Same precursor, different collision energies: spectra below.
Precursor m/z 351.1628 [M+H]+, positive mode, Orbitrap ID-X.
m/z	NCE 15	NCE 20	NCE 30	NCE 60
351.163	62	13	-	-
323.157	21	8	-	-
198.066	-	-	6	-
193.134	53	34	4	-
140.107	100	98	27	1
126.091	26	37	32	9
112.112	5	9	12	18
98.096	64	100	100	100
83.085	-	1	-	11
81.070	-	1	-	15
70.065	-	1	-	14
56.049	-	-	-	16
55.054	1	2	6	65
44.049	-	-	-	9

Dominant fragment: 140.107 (C8H14NO+) at low energy, 98.096 (C6H12N+) at high energy.
{"formula": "C17H20F2N4O2", "smiles": "CC1CCCCN1C(=O)Cn1cc(COc2cc(F)cc(F)c2)nn1"}
